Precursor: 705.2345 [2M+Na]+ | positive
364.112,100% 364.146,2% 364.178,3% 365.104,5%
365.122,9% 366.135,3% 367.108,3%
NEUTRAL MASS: 341.1209
FORMULA: C15H20FN3O3S
INSTRUMENT: Bruker timsTOF Pro 2
COLLISION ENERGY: 20/40 eV combined
CCS: 246.2
